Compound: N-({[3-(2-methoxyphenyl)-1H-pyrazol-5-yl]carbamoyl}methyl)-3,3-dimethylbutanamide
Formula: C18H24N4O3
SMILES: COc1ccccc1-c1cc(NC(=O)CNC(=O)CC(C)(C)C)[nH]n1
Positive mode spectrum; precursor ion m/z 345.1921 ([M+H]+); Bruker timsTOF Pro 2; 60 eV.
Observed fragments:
No.,m/z (Th),Height,Annotation
1,130.0658,0.059,
2,133.0531,0.127,C6H5N4+
3,146.0609,0.133,
4,147.0798,0.065,
5,148.0768,0.058,
6,158.0484,0.050,C9H6N2O+
7,175.0747,1.000,
8,190.0987,0.411,C10H12N3O+
